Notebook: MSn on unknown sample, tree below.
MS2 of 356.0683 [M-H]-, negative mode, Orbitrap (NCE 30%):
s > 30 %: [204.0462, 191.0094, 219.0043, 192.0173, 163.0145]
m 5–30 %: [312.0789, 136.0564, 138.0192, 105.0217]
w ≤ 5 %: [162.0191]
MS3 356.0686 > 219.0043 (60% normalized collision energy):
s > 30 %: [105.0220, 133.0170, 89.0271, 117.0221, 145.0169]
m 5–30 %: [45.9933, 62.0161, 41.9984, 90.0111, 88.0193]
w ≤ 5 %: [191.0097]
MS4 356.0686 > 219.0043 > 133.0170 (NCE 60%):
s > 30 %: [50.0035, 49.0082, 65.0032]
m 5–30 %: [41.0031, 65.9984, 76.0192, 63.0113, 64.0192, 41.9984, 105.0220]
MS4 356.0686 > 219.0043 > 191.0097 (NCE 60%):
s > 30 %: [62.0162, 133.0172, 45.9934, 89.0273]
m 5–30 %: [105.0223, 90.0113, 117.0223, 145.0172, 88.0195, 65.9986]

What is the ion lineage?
C17H11FN3O5- -(C8H8FN)-> C9H3N2O5- -(C2NO3)-> C7H3NO2-
C17H11FN3O5- -(C8H8FN)-> C9H3N2O5- -(CO)-> C8H3N2O4-
{"formula": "C17H12FN3O5", "smiles": "O=C(Cn1c(=O)oc2cc([N+](=O)[O-])ccc21)N1CCc2ccc(F)cc21"}
